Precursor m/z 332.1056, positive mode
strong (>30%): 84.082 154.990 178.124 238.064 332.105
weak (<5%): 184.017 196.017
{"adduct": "[M+H]+", "formula": "C18H18ClNO3", "name": "4-chloro-2-(4-phenoxypiperidine-1-carbonyl)phenol", "smiles": "O=C(c1cc(Cl)ccc1O)N1CCC(Oc2ccccc2)CC1", "instrument": "Bruker timsTOF Pro 2", "collision_energy": "20 eV", "ccs": "180.9"}
